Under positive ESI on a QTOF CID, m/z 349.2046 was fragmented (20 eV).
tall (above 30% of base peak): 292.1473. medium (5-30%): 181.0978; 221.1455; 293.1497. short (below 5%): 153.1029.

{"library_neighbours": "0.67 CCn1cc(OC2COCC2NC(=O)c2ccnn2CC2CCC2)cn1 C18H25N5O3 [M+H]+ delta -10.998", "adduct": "[M+H]+", "candidate_formulas": "C20H29ClN2O (+1.4 ppm), C10H27ClF2N8O (+2.5 ppm), C9H27F2N8O2P (+3.0 ppm), C18H25FN4O2 (+3.4 ppm); 31 CHNOPSFCl formulas within 10 ppm", "formula": "C18H25FN4O2", "groups": "amide, imide, tertiary amine, aniline nitrogen, urea, benzene ring, piperidine", "smiles": "CC(C(=O)NC(=O)NC1CC1)N1CCC(Nc2ccc(F)cc2)CC1", "name": "3-cyclopropyl-1-(2-{4-[(4-fluorophenyl)amino]piperidin-1-yl}propanoyl)urea"}
